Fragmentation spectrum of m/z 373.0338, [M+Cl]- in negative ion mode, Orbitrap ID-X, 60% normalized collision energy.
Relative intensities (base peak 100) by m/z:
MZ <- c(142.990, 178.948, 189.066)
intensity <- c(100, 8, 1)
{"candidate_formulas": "C12H14F3N2O4P (+0.2 ppm), C13H14ClF3N2O3 (-0.3 ppm), C8H11F5N4O5 (-1.7 ppm), C9H15FN6O3S2 (+3.8 ppm); 52 CHNOPSFCl formulas within 5 ppm", "formula": "C13H14ClF3N2O3", "groups": "urea; benzene ring; trifluoromethyl; aryl chloride", "smiles": "CCC(C)NC(=O)NC1(C(F)(F)F)Oc2ccc(Cl)cc2O1"}
